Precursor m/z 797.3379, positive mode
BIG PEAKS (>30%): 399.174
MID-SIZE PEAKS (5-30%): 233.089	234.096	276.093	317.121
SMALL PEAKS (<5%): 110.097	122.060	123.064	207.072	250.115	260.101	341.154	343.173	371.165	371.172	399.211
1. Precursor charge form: [2M+H]+
2. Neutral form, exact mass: 398.1667
3. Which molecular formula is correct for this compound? C20H20F2N6O
4. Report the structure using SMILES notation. O=C(NC1CCc2nc(-c3ccc(F)cc3F)cn2C1)c1cn(C2CCC2)nn1
5. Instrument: Bruker timsTOF Pro 2
6. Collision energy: 60 eV
7. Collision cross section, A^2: 279.4
